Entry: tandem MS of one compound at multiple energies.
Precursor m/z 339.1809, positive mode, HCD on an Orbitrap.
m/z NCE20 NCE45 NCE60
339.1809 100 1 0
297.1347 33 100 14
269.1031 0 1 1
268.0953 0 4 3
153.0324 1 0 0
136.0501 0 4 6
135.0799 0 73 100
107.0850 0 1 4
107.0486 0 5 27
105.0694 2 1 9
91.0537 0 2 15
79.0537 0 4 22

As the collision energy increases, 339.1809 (C19H23N4O2+) gives way to 135.0799 (C9H11O+) as the dominant ion.
1. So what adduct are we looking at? [M+H]+
2. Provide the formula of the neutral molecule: C19H22N4O2
3. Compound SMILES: CCOc1cccc(CNc2nc3ccncc3n(C(C)C)c2=O)c1
4. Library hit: 2-{[(3-ETHOXYPHENYL)METHYL]AMINO}-4-(PROPAN-2-YL)-3H,4H-PYRIDO[3,4-B]PYRAZIN-3-ONE
